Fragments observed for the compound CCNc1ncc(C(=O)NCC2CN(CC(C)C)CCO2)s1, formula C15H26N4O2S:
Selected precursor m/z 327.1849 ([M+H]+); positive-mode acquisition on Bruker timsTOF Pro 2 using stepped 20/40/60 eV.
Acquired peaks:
Tall (>30%): m/z 327.1851 [C15H27N4O2S+] 155.0284 [C6H7N2OS+] 127.0332 [C5H7N2S+]
Medium (5-30%): m/z 199.1448 [C10H19N2O2+] 173.1657 [C9H21N2O+] 99.0018 [C3H3N2S+]
Short (<5%): m/z 156.1390 [C9H18NO+]
CCS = 186.8
